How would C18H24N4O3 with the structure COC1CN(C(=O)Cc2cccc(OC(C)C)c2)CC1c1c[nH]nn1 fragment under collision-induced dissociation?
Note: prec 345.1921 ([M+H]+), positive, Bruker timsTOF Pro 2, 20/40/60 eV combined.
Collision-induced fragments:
80.050 208
107.050 757
109.077 193
137.083 387
149.097 289
169.110 999
303.146 378
345.193 820
CCS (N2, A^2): 189.7
